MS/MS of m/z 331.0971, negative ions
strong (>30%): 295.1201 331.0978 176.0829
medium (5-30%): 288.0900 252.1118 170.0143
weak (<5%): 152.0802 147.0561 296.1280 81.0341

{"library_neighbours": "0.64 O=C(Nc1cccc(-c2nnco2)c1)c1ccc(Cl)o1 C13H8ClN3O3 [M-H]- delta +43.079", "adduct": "[M-H]-", "candidate_formulas": "C16H17ClN4O2 (+1.1 ppm), C10H18F2N2O8 (+3.8 ppm), C13H27Cl2O3P (-9.4 ppm), C10H24N2O6S2 (-9.6 ppm); 82 CHNOPSFCl formulas within 10 ppm", "formula": "C16H17ClN4O2", "fragments": "295.1201 C16H15N4O2-; 176.0829 C9H10N3O-; 170.0143 C6H5ClN3O-", "neutral_losses": "ClH (hydrogen chloride) to 295.1201", "smiles": "N1(c2cn[nH]c(=O)c2Cl)CCC(C(=O)Nc2ccccc2)CC1", "instrument": "Bruker timsTOF Pro 2", "collision_energy": "20 eV", "ccs": "180.2"}
